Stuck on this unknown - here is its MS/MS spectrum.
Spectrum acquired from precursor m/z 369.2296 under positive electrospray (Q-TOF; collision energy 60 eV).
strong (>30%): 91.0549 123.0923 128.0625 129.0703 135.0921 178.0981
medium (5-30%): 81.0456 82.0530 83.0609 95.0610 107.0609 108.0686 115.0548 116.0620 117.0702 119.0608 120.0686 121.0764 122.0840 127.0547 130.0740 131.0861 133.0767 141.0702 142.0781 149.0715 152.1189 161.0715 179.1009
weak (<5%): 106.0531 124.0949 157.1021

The [M+H]+ assignment implies a neutral mass of 369.2296 - 1.0073 = 368.2223 Da.
10 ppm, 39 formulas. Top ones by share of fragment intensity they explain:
C18H29FN4O3 -0.1 ppm, 91%
C21H28N4O2 +3.0 ppm, 93%
C16H29ClN8 +5.3 ppm, 88%
C18H32N4O2S -6.2 ppm, 89%
C14H25FN10O +7.2 ppm, 94%
Candidate C21H28N4O2 preferred (+3.0 ppm, RDBE 10); candidates such as C14H25FN10O achieve the same coverage only with more heteroatom kinds.
Peak-by-peak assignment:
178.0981 C9H12N3O+, loss of C12H17NO
129.0703 C10H9+, loss of C11H20N4O2
128.0625 C10H8+, loss of C11H21N4O2
123.0923 C7H11N2+, loss of C14H18N2O2
91.0549 C7H7+, loss of C14H22N4O2; benzyl/tropylium
The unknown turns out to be 3-(1H-imidazol-2-yl)-N-[2-(oxolan-3-yl)-1-phenylethyl]piperidine-1-carboxamide; its formula is C21H28N4O2 and its SMILES is O=C(NC(CC1CCOC1)c1ccccc1)N1CCCC(c2ncc[nH]2)C1.
Closely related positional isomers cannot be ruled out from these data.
